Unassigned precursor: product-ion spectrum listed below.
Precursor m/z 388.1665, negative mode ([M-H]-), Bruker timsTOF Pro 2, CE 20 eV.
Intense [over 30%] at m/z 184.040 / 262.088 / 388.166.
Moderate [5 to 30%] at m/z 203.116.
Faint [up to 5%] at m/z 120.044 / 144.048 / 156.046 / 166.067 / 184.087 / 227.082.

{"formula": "C23H23N3O3", "smiles": "O=C(Cn1ccc(=O)c2ccccc21)N1CCCN(C(=O)c2ccccc2)CC1", "name": "1-[2-(4-benzoyl-1,4-diazepan-1-yl)-2-oxoethyl]-1,4-dihydroquinolin-4-one"}
